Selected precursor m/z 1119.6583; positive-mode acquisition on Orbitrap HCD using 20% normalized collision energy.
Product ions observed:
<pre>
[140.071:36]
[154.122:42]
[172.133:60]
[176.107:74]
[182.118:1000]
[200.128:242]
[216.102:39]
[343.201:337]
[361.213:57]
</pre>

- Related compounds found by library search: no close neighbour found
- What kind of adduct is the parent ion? [M+H]+
- Theoretical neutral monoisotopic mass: 1118.6515
- What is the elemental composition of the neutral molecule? C60H90N6O14
- Assign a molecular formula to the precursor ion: C60H91N6O14+
- Assigned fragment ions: 176.107 C11H14NO+
- What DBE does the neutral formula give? 19
- What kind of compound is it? Peptidomimetics / Depsipeptides
- Which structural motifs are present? lactone; lactam; aniline nitrogen; benzene ring; morpholine
- Identify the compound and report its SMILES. CC(C)CC1C(=O)OC(Cc2ccc(N3CCOCC3)cc2)C(=O)N(C)C(CC(C)C)C(=O)OC(C)C(=O)N(C)C(CC(C)C)C(=O)OC(Cc2ccc(N3CCOCC3)cc2)C(=O)N(C)C(CC(C)C)C(=O)OC(C)C(=O)N1C
- Compound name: Emodepside
